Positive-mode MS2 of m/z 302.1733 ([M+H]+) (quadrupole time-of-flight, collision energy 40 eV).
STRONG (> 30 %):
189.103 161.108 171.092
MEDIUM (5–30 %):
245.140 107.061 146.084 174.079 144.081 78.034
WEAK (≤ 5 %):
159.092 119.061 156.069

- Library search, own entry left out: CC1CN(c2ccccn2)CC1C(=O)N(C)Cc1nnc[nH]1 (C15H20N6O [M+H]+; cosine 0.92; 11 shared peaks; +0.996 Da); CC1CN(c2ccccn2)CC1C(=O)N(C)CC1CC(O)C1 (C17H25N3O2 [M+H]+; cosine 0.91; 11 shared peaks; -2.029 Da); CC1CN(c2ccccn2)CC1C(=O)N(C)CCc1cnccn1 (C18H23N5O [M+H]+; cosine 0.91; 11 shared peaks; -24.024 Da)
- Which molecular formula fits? C14H19N7O
- Inferred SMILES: C1C(C)C(C(=O)NCc2nnnn2C)CN1c1ccccn1
